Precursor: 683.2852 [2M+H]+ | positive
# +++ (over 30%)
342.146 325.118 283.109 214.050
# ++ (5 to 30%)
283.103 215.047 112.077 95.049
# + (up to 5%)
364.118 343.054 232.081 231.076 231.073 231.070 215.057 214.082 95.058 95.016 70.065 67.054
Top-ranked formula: C18H19N3O4
What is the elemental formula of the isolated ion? C36H39N6O8+
Main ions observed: 342.146 C18H20N3O4+, 325.118 C18H17N2O4+, 283.109 C16H15N2O3+, 214.050 C12H8NO3+, 95.049 C6H7O+
Structure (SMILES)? NC(=O)CC(NC(=O)c1cccc(NC(=O)c2ccco2)c1)C1CC1
Instrument: Bruker timsTOF Pro 2
CE: stepped 20/40/60 eV
CCS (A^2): 244.6
